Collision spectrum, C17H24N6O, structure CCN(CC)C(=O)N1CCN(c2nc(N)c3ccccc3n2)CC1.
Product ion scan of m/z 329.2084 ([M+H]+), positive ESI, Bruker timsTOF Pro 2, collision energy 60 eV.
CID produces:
++ [5 to 30%]: 90.0346, 100.0754 [C5H10NO+], 102.0349, 104.0511, 117.0457, 118.0659, 119.0612, 128.0514, 145.0642, 160.0882, 170.0716 [C10H8N3+], 186.0810, 199.0978 [C11H11N4+], 213.1131
+++ [over 30%]: 72.0447 [C3H6NO+], 143.0614, 144.0568 [C8H6N3+], 145.0769, 185.0835 [C10H9N4+], 187.0984 [C10H11N4+]
